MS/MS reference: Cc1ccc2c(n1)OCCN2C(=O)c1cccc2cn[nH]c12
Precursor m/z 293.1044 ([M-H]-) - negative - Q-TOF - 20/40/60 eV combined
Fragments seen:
m/z (Th)	I
149.0718	100
249.1150	68
293.1051	58
123.0559	38
159.0567	17
117.0461	16
133.0402	9
108.0455	8
149.0354	6
147.0560	5
116.0497	4
249.0781	3
